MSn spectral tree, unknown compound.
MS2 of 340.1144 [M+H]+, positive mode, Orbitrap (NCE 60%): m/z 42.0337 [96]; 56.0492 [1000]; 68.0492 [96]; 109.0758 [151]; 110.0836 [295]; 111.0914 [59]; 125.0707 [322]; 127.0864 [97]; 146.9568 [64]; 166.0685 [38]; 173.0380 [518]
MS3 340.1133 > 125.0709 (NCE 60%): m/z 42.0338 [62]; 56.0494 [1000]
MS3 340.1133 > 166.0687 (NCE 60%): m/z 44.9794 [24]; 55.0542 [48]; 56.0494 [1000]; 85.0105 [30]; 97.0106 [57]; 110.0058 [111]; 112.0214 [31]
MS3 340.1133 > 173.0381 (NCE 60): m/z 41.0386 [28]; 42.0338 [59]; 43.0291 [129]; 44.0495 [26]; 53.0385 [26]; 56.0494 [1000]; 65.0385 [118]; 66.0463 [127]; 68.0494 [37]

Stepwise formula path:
C15H22N3O2S2+ -(C6H10N2O2S)-> C9H12NS+
C15H22N3O2S2+ -(C9H13NS)-> C6H9N2O2S+
- Which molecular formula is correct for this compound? C15H21N3O2S2
- Putative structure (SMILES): n1c(C)c(S(=O)(=O)N2CCC(c3ccsc3)CC2)c(C)n1C
